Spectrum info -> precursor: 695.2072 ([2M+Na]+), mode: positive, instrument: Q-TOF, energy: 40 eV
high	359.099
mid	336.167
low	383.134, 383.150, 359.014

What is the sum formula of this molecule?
C17H15F3N2O2
Sum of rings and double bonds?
10
